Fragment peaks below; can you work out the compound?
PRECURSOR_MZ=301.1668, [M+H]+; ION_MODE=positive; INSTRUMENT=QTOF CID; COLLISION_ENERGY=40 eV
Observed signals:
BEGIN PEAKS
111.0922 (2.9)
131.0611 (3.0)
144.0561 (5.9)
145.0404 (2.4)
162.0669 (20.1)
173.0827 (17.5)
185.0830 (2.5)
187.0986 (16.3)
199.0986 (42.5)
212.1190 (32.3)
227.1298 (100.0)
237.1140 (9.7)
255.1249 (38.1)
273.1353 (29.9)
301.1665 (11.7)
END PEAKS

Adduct [M+H]+ -> M = 301.1668 - 1.0073 = 300.1595 Da
We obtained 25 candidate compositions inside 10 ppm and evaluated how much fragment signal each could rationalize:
C16H20N4O2 +3.0 ppm, 88%
C12H25FO7 +3.6 ppm, 66%
C8H24N6O4S +5.2 ppm, 84%
C9H17FN10O +8.1 ppm, 83%
C13H21F5N2 -9.9 ppm, 68%
Top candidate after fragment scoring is C16H20N4O2 at +3.0 ppm with RDBE 9.
So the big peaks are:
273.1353 C14H17N4O2+, loss of ethylene (C2H4)
255.1249 C14H15N4O+, loss of ethanol (C2H6O)
227.1298 C13H15N4+, loss of C3H6O2
212.1190 C13H14N3+, loss of C3H7NO2
199.0986 C11H11N4+, loss of C5H10O2
Output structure CCOC(=O)C1CCCN(c2nc(N)c3ccccc3n2)C1, formula C16H20N4O2.
